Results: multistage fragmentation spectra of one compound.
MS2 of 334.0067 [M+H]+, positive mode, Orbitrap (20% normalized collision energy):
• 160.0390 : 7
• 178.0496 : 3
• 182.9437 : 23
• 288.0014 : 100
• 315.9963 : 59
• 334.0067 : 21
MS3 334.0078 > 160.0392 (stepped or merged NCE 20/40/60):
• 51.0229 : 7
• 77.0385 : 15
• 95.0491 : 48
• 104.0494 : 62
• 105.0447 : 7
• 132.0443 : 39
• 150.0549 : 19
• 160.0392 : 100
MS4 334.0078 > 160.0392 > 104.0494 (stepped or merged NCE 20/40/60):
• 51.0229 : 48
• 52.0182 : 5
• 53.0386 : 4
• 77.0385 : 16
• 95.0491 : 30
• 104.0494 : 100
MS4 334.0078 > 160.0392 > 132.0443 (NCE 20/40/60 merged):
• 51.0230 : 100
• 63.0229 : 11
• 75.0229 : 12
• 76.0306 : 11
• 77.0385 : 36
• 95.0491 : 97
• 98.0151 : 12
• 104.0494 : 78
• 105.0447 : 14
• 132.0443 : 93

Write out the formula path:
C15H13BrNO3+ -(C6H7BrO)-> C9H6NO2+ -(C2O2)-> C7H6N+
C15H13BrNO3+ -(C6H7BrO)-> C9H6NO2+ -(CO)-> C8H6NO+
Molecular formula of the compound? C15H12BrNO3
Which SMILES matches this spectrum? Nc1c(CC(=O)O)cccc1C(=O)c1ccc(Br)cc1
Known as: Bromfenac
